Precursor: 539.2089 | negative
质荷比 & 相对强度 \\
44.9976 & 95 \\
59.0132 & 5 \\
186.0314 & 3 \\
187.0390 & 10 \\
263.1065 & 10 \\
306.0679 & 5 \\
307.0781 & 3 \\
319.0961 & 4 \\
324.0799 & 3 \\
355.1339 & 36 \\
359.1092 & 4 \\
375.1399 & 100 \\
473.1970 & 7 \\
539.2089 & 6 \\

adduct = [M+HCOO]-
formula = C26H32F2O7
class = Steroids and steroid derivatives / Pregnane steroids
smiles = C12CC(F)C3=CC(=O)C=CC3(C)C1(F)C(O)CC1(C)C2CC2OC(C)(C)OC21C(=O)COC(C)=O
name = fluocinonide
instrument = Orbitrap ID-X
collision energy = stepped or merged NCE 20/30/60
